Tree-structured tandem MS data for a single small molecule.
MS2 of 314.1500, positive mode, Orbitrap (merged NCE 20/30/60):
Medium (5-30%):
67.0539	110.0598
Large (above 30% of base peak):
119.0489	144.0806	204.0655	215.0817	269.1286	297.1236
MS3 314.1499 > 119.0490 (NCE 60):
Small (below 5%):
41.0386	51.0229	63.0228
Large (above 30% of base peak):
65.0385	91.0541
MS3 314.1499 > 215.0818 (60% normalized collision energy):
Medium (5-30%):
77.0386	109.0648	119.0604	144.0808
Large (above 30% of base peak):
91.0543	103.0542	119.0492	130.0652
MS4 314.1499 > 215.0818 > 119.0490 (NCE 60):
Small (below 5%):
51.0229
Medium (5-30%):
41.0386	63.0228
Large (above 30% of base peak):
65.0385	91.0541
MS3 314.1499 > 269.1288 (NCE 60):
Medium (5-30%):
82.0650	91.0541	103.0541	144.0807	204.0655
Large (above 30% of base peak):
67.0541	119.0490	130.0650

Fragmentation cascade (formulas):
C17H20N3O3+ -(C5H9NO)-> C12H11N2O2+
C17H20N3O3+ -(CH3NO)-> C16H17N2O2+
1. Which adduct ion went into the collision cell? [M+H]+
2. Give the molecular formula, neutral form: C17H19N3O3
3. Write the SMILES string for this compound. Cc1ccc(-c2cc(C(=O)N3CCC(C(N)=O)CC3)no2)cc1
